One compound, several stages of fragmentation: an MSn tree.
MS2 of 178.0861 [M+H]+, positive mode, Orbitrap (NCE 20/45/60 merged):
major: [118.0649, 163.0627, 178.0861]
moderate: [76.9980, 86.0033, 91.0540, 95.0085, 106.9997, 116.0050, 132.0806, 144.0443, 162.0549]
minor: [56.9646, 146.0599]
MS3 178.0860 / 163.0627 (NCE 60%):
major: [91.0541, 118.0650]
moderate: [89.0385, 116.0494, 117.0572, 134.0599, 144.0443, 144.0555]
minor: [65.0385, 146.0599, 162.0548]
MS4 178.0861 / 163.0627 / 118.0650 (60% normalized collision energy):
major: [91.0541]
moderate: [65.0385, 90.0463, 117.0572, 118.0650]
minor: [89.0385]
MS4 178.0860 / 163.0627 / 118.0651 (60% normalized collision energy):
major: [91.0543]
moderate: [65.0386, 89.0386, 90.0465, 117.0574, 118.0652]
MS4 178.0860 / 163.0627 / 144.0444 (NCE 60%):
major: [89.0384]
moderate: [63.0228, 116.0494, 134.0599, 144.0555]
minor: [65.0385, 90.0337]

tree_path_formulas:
C10H12NO2+, minus CH3 gives C9H9NO2+, minus CHO2 gives C8H8N+
C10H12NO2+, minus CH3 gives C9H9NO2+, minus CHO2 gives C8H8N+
C10H12NO2+, minus CH3 gives C9H9NO2+, minus H3O gives C9H6NO+
Formula: C10H11NO2
Smiles: CN1CCc2cc(C(=O)O)ccc21
Name: 1-Methylindoline-5-carboxylic acid
